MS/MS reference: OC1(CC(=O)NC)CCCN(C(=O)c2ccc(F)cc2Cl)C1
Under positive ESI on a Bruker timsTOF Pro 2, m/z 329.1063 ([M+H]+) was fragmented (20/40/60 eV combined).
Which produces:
# m/e;RA;annotation
156.987;100;C7H3ClFO+
311.097;51;C15H17ClFN2O2+
128.991;24;C6H3ClF+
329.108;14;C15H19ClFN2O3+
280.054;4;C14H12ClFNO2+
108.985;3;
138.092;3;
137.108;3;
Ion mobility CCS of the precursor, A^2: 168.2
